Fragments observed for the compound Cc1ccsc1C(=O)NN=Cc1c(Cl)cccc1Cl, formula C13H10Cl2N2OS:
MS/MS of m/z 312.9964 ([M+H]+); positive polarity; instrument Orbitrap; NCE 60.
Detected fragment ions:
172.9667 / 47; 171.9715 / 185 = C7H4Cl2N+; 164.0008 / 205; 154.0052 / 34; 125.0052 / 999 = C6H5OS+; 99.0260 / 259 = C5H7S+; 97.0103 / 74 = C5H5S+; 53.0383 / 37
